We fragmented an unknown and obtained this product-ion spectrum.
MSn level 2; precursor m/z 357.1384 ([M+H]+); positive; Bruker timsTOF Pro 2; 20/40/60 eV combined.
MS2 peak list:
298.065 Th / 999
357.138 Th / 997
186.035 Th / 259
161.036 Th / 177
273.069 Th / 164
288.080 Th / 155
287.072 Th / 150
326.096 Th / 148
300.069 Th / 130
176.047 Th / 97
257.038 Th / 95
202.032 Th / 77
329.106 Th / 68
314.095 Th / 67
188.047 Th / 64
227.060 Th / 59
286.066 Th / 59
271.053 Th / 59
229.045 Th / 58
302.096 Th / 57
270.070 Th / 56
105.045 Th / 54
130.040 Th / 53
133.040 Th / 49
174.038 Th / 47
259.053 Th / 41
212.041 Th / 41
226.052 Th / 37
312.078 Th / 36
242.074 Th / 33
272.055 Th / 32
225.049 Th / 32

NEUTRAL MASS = 356.1307
PRECURSOR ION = C18H21N4O2S+
FORMULA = C18H20N4O2S
NAME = (3R)-1-[6-(2,5-dimethylthiophen-3-yl)-3-methyl-[1,2]oxazolo[5,4-b]pyridine-4-carbonyl]pyrrolidin-3-amine
SMILES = Cc1cc(-c2cc(C(=O)N3CCC(N)C3)c3c(C)noc3n2)c(C)s1
